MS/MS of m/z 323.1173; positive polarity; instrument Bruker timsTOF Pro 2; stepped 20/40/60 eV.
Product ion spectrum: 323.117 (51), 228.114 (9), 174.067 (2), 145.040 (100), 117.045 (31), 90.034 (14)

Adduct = [M+H]+
Formula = C14H18N4O3S
Smiles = CNS(=O)(=O)C1CCN(C(=O)c2cn3ccccc3n2)CC1
